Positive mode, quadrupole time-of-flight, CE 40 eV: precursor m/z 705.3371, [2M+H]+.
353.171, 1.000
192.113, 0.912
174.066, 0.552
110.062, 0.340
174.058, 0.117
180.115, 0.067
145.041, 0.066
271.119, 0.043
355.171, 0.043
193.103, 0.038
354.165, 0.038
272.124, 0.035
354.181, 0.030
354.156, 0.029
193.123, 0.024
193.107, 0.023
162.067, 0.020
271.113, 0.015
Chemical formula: C18H20N6O2
Structure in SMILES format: CN1C(=O)CC(CNC(=O)c2cccc3[nH]cnc23)C1c1cnn(C)c1
